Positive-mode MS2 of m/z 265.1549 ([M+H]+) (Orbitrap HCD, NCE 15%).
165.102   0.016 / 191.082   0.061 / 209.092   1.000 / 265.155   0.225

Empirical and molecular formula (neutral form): C14H20N2O3. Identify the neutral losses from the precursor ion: C4H8 (butene) to 209.092. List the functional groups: alcohol; carbamate; pyridine. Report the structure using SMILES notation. CC(C)(C)OC(=O)N1CCc2nc(CO)ccc2C1.
